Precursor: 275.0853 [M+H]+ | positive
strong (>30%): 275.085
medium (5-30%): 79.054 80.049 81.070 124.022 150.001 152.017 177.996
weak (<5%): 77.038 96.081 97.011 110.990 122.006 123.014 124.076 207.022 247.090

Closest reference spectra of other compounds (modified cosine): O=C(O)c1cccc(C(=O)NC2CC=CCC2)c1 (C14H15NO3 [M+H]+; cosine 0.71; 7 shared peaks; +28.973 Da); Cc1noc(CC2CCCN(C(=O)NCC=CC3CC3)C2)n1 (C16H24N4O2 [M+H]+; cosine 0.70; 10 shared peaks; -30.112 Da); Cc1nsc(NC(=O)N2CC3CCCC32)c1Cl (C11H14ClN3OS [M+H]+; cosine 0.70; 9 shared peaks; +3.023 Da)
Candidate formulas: C12H8F2N6 (+0.6 ppm), C14H14N2O2S (+1.6 ppm), C11H18ClF3S (+3.8 ppm), C8H17Cl2FN4O (+6.1 ppm), C10H20ClFO3S (-9.3 ppm); 40 CHNOPSFCl formulas within 10 ppm
Give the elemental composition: C14H14N2O2S
Exercise: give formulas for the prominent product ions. 177.996 C8H4NO2S+, 152.017 C7H6NOS+, 150.001 C7H4NOS+, 124.022 C6H6NS+, 81.070 C6H9+
Anyone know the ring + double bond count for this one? 9
Annotated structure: O=C(c1cnc(-c2ccco2)s1)N1CC2CCC1C2
Which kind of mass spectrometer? Bruker timsTOF Pro 2
Which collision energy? stepped 20/40/60 eV
CCS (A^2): 161.5
